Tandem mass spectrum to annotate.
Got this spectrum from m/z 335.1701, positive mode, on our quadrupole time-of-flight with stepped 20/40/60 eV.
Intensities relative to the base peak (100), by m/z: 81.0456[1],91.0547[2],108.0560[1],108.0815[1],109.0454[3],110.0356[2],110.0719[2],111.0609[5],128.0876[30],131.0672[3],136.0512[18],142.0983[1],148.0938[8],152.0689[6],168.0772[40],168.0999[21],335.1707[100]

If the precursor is [M+H]+, then M = 335.1701 - 1.0073 = 334.1628 Da.
formula_candidates=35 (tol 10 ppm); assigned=C14H21F3N4O2; error=+3.5 ppm; rdbe=5
Fragment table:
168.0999 C7H13F3N+, loss of C7H9N3O2
168.0772 C7H10N3O2+, loss of C7H12F3N
152.0689 C6H9F3N+, loss of C8H13N3O2
148.0938 C7H12F2N+, loss of C7H10FN3O2
131.0672 C7H9F2+, loss of C7H13FN4O2
128.0876 C7H11FN+, loss of C7H11F2N3O2
111.0609 C7H8F+, loss of C7H14F2N4O2
Putative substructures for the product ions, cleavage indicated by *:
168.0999 *N1CCC(C(F)(F)F)C1(C)C
168.0772 *C(=O)Nc1ccn(CCOC)n1
The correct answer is N-[1-(2-methoxyethyl)-1H-pyrazol-3-yl]-2,2-dimethyl-3-(trifluoromethyl)pyrrolidine-1-carboxamide, C14H21F3N4O2, SMILES COCCn1ccc(NC(=O)N2CCC(C(F)(F)F)C2(C)C)n1.
